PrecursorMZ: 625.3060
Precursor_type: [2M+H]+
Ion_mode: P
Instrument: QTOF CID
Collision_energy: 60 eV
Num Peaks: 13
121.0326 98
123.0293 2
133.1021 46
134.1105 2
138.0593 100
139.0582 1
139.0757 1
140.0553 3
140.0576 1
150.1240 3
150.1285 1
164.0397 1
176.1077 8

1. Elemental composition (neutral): C15H24N2O3S
2. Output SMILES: Cc1cc(C)cc(CCNC(=O)NCCCS(C)(=O)=O)c1
3. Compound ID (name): 1-[2-(3,5-dimethylphenyl)ethyl]-3-(3-methanesulfonylpropyl)urea
